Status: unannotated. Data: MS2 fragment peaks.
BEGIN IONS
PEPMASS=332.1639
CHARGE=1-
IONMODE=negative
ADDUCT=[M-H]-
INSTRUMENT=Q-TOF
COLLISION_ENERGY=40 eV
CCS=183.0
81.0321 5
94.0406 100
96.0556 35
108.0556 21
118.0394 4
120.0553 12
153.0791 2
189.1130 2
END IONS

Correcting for [M-H]-, the parent compound comes out at 332.1639 + 1.0073 = 333.1712 Da.
Taking C15H20FN7O from the 33 candidates at 10 ppm (-0.5 ppm error, RDBE 9).
Explained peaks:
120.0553 C6H6N3-, loss of C9H13FN4O
118.0394 C6H4N3-, loss of C9H15FN4O
108.0556 C5H6N3-, loss of C10H13FN4O
96.0556 C4H6N3-, loss of C11H13FN4O
94.0406 C4H4N3-, loss of C11H15FN4O
Suggested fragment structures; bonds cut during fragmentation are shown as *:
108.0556 *CN(*)c1cccnn1
96.0556 *Nc1ccnn1C
94.0406 *Nc1ccnn1C
The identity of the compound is C1C(F)CN(c2cccnn2)C1CN(C)C(=O)Nc1ccnn1C, formula C15H20FN7O.
